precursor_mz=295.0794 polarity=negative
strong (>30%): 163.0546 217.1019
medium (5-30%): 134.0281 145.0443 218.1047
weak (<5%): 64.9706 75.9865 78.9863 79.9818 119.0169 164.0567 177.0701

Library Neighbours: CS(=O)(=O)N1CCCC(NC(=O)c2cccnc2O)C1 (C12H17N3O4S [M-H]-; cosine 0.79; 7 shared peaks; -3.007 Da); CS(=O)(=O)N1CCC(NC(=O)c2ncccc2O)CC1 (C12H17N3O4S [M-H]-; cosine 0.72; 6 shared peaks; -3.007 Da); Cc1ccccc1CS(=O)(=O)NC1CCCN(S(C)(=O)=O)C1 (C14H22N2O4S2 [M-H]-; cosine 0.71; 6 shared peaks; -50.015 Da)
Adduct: [M-H]-
Formula: C10H20N2O4S2
Precursor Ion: C10H19N2O4S2-
Fragments: 217.1019 C9H17N2O2S-; 163.0546 C5H11N2O2S-; 134.0281 C4H8NO2S-
Rdbe: 2
Smiles: CC1(S(=O)(=O)NC2CCCN(S(C)(=O)=O)C2)CC1
Instrument: Bruker timsTOF Pro 2
Collision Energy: 40 eV
Ccs: 161.6
